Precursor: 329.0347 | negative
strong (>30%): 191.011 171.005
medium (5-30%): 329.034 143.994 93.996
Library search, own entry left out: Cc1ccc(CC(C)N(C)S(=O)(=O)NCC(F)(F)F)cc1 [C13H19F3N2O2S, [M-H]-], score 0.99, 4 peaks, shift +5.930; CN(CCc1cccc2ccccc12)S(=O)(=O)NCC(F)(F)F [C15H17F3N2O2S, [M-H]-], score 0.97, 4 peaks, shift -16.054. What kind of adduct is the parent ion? [M-H]-. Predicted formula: C11H14ClF3N2O2S. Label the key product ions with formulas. 143.994 C2H4F2NO2S-, 93.996 CH4NO2S-. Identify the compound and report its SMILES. CN(CCc1ccc(Cl)cc1)S(=O)(=O)NCC(F)(F)F. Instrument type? Bruker timsTOF Pro 2. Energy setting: 20 eV. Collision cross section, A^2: 177.7.
